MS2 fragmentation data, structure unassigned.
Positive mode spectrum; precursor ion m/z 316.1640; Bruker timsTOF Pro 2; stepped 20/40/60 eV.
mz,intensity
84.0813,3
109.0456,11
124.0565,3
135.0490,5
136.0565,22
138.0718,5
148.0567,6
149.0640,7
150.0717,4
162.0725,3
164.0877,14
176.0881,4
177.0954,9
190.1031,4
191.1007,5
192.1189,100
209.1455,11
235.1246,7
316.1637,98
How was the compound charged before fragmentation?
[M+H]+
What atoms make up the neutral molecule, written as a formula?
C15H20F3N3O
Please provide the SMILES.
Cc1cc(F)ccc1N1CCCC(NC(=O)NCC(F)F)C1
